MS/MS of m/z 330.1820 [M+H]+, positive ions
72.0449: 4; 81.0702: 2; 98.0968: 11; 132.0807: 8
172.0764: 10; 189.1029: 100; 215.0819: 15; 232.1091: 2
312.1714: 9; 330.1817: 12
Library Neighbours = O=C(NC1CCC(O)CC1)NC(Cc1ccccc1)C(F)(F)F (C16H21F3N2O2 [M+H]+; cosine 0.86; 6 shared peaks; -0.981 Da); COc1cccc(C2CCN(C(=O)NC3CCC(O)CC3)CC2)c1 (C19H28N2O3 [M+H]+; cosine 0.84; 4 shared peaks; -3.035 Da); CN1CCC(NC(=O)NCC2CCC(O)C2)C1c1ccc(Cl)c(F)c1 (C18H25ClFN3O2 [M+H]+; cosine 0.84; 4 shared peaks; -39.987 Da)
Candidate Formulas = C18H23N3O3 (+2.4 ppm), C18H26ClF2N (+7.7 ppm), C13H21F2N7O (-8.6 ppm), C16H22F3N3O (+9.8 ppm); 36 CHNOPSFCl formulas within 10 ppm
Formula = C18H23N3O3
Fragments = 312.1714 C18H22N3O2+, 215.0819 C12H11N2O2+, 189.1029 C11H13N2O+, 172.0764 C11H10NO+, 132.0807 C9H10N+, 98.0968 C6H12N+, 72.0449 C3H6NO+
Smiles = Cc1ccc(-c2cc(CNC(=O)NC3CCC(O)CC3)on2)cc1
Instrument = Bruker timsTOF Pro 2
Collision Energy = 20 eV
Ccs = 190.3
